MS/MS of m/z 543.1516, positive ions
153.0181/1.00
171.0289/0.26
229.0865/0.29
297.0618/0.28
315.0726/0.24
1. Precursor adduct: [M+H]+
2. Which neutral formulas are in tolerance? C14H24F6N10O2S2 (+2.6 ppm), C27H26O12 (+3.5 ppm), C17H27F5N4O8S (-4.9 ppm); 323 CHNOPSFCl formulas within 5 ppm
3. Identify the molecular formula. C27H26O12
4. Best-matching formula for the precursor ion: C27H27O12+
5. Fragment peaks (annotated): 315.0726 C13H15O9+, 297.0618 C13H13O8+, 229.0865 C14H13O3+, 171.0289 C7H7O5+, 153.0181 C7H5O4+
6. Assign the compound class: Phenylpropanoids and polyketides / Stilbenes
7. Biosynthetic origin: Shikimates and Phenylpropanoids > Stilbenoids
8. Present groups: ester; phenol; alcohol; glycoside; benzene ring
9. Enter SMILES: O(c1ccc(C=Cc2cc(O)cc(O)c2)cc1)C1OC(COC(=O)c2cc(O)c(O)c(O)c2)C(O)C(O)C1O
10. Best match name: Resveratrol 4'-(6-galloylglucoside)
11. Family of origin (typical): Polygonaceae
12. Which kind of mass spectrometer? Orbitrap ID-X
13. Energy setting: NCE 20%
